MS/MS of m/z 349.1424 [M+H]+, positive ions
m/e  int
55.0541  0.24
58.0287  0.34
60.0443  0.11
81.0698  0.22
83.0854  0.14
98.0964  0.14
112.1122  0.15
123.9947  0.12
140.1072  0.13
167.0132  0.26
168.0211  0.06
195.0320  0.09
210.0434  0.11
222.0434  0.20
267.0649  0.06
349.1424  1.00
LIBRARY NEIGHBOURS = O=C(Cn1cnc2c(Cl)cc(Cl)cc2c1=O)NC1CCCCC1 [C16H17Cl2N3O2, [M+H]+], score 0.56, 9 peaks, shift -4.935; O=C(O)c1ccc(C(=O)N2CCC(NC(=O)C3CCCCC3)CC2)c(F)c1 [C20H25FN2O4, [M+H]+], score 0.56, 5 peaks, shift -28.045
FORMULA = C17H21ClN4O2
FRAGMENTS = 81.0698 C6H9+, 58.0287 C2H4NO+, 55.0541 C4H7+
SMILES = COc1cc(-c2cn(CC(=O)NC3CCCCC3)nn2)ccc1Cl
INSTRUMENT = Orbitrap ID-X, MSn scans merged into one pseudo-MS2
COLLISION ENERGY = NCE 20/40/45/60 merged
